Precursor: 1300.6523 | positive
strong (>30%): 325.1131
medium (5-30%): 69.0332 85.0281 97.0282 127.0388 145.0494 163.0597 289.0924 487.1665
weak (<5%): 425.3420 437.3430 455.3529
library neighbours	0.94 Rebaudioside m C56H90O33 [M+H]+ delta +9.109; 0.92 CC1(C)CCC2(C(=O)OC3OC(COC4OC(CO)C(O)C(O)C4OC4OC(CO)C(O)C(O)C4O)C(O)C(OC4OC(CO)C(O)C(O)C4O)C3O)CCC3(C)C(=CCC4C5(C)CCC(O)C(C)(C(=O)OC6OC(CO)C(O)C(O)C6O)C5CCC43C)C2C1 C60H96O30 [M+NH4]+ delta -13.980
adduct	[M+NH4]+
formula	C60H98O29
fragments	487.1665 C18H31O15+, 325.1131 C12H21O10+, 289.0924 C12H17O8+, 163.0597 C6H11O5+, 145.0494 C6H9O4+, 127.0388 C6H7O3+, 97.0282 C5H5O2+, 85.0281 C4H5O2+
class	Lipids and lipid-like molecules > Prenol lipids > Terpene glycosides
smiles	CC1(C)CC2C3=CCC4C5(C)CCC(OC6OC(CO)C(O)C(OC7OC(CO)C(O)C(OC8OC(CO)C(O)C(OC9OC(COC%10OC(CO)C(O)C(O)C%10O)C(O)C(O)C9O)C8O)C7O)C6O)C(C)(C)C5CCC4(C)C3(C)CCC2(C(=O)O)CC1O
instrument	Orbitrap ID-X
collision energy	NCE 15/20/60 merged
